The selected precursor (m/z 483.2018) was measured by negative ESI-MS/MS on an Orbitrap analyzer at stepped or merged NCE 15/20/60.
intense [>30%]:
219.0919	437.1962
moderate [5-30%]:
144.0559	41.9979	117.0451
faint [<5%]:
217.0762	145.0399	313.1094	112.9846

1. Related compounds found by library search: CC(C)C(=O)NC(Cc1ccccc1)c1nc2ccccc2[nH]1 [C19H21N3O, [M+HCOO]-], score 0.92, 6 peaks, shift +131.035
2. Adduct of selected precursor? [M+HCOO]-
3. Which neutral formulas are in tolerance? C26H30O6 (-1.5 ppm), C22H26F4N4O (-1.5 ppm), C16H34ClF3N4O2S (-1.6 ppm), C20H35ClO8 (+3.5 ppm), C27H26N4O2 (-4.5 ppm); 75 CHNOPSFCl formulas within 5 ppm
4. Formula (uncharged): C27H26N4O2
5. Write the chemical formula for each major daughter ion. 437.1962 C27H25N4O2-, 219.0919 C15H11N2-, 144.0559 C8H6N3-
6. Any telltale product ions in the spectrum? 41.9979 = cyanate
7. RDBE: 17
8. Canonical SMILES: c1ccccc1CC(NC(=O)c1cn(CCOC)c2ccccc12)c1nc2ccccc2[nH]1
